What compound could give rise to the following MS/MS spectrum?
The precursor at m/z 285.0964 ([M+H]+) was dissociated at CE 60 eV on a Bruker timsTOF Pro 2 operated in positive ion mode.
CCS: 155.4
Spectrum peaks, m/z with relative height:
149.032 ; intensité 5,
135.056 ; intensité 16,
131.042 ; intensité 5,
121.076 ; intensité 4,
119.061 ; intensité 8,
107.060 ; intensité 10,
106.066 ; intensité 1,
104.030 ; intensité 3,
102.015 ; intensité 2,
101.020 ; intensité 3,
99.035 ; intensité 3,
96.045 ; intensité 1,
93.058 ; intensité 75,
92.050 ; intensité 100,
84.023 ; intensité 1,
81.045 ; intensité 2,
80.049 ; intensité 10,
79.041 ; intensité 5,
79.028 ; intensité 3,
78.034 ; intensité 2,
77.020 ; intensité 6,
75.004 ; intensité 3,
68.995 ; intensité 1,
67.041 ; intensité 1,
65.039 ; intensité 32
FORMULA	C12H11F3N4O
SMILES	O=C(Cn1ccc(C(F)(F)F)n1)NCc1cccnc1
